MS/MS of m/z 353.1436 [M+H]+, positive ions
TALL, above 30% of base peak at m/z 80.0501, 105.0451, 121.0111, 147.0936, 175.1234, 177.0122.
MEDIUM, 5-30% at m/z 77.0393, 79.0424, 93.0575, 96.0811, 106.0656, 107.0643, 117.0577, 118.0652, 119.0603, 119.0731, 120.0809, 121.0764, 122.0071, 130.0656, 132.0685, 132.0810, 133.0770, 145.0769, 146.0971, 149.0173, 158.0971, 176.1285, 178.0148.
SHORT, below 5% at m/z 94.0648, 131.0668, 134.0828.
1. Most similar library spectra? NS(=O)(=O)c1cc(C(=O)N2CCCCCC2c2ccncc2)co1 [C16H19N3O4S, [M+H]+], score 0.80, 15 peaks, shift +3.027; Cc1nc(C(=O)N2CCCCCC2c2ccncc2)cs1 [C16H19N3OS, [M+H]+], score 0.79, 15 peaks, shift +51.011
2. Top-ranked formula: C19H20N4OS
3. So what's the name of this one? 1-[5-(1H-pyrazol-3-yl)thiophene-2-carbonyl]-2-(pyridin-4-yl)azepane
4. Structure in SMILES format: O=C(c1ccc(-c2cc[nH]n2)s1)N1CCCCCC1c1ccncc1
5. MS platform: Bruker timsTOF Pro 2
6. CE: 60 eV
7. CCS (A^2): 190.8
